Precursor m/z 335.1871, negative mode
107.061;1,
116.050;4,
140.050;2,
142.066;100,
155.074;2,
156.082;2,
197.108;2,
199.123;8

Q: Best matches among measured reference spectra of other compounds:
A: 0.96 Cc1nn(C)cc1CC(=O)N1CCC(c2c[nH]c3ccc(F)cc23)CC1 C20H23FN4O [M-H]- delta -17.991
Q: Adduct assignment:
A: [M-H]-
Q: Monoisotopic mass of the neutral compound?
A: 336.1950
Q: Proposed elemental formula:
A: C20H24N4O
Q: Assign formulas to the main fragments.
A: 199.123 C13H15N2-; 142.066 C10H8N-; 116.050 C8H6N-
Q: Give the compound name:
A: 2-(3,5-dimethyl-1H-pyrazol-4-yl)-1-[4-(1H-indol-3-yl)piperidin-1-yl]ethan-1-one
Q: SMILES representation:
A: Cc1n[nH]c(C)c1CC(=O)N1CCC(c2c[nH]c3ccccc23)CC1
Q: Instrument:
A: Bruker timsTOF Pro 2
Q: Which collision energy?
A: 60 eV
Q: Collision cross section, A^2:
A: 185.0
